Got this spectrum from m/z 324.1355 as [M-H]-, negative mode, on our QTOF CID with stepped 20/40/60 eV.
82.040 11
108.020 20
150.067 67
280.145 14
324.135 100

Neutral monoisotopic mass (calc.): 325.1426
Formula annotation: C18H19N3O3
What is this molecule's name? rac-(1R,2R)-2-{[1-(1,2,3,4-tetrahydronaphthalen-1-yl)-1H-pyrazol-5-yl]carbamoyl}cyclopropane-1-carboxylic acid
Which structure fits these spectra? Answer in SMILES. n1ccc(NC(=O)C2CC2C(=O)O)n1C1CCCc2ccccc21
